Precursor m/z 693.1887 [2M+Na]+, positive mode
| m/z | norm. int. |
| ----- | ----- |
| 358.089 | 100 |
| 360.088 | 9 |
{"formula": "C17H18FNO3S", "rdbe": "9", "instrument": "Bruker timsTOF Pro 2", "collision_energy": "20 eV", "ccs": "250.7"}
